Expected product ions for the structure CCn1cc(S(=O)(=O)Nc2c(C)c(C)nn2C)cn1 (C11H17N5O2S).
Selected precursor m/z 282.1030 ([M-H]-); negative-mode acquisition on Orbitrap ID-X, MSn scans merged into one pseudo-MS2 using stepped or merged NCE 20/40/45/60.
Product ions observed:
63.9619: 15 "O2S-", 64.0066: 5 "C3N2-", 65.0141: 3 "C3HN2-", 67.0298: 10 "C3H3N2-", 79.0301: 4 "C4H3N2-", 95.0613: 5 "C5H7N2-", 120.0563: 4, 159.0229: 5 "C5H7N2O2S-", 282.1023: 100 "C11H16N5O2S-"
